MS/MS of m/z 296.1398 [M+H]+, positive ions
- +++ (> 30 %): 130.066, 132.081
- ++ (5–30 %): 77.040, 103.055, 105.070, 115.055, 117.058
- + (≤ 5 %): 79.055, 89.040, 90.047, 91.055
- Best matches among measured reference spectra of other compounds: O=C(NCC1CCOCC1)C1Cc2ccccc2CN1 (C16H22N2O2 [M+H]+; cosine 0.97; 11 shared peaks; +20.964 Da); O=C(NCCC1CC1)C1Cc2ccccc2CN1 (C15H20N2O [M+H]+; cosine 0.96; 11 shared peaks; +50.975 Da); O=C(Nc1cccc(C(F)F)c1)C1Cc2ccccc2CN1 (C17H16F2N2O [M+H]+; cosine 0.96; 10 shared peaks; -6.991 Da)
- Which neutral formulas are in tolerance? C8H19FN7O2P (+1.1 ppm), C17H17N3O2 (+1.5 ppm), C11H19F2N3O4 (-6.2 ppm); 24 CHNOPSFCl formulas within 10 ppm
- what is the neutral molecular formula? C17H17N3O2
- Write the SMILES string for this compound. NC(=O)c1ccc(NC(=O)C2Cc3ccccc3CN2)cc1
- Instrument: Bruker timsTOF Pro 2
- Collision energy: 60 eV
- Collision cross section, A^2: 179.2
